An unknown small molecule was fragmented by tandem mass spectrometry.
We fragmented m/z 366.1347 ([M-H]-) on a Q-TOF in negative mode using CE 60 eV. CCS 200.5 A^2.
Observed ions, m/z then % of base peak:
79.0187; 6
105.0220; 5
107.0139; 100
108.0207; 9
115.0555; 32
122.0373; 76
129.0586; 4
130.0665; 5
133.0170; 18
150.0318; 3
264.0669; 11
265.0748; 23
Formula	C21H21NO5
Groups	carboxylic acid; amide; methoxy; benzene ring
Smiles	C=CCOc1ccc(C(=O)NC2(C(=O)O)Cc3ccccc3C2)cc1OC
